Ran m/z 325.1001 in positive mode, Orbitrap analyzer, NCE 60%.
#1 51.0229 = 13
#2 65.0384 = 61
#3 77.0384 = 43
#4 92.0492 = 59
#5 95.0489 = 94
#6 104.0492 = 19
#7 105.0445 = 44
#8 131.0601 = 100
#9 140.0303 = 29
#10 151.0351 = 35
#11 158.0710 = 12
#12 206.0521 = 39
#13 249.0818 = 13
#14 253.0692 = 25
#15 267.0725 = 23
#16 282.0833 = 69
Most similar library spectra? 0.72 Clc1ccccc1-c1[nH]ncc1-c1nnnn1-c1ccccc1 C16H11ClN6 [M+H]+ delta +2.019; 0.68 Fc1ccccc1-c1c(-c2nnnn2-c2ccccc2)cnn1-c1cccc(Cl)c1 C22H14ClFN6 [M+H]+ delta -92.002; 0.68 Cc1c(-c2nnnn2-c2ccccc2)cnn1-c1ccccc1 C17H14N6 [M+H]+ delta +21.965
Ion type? [M+H]+
Which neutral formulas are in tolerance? C9H20Cl2F2N4O2 (-1.0 ppm), C16H10F2N6 (-2.1 ppm), C11H16N8S2 (-3.4 ppm), C12H18ClF5O2 (+3.9 ppm), C13H19F3N2S2 (-4.2 ppm); 36 CHNOPSFCl formulas within 5 ppm
Identify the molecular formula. C16H10F2N6
Fingerprint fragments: 77.0384 = phenyl
Note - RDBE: 14
Predicted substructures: benzene ring; pyrazole; aryl fluoride
Canonical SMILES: c1c(F)cc(F)cc1-c1[nH]ncc1-c1nnnn1-c1ccccc1
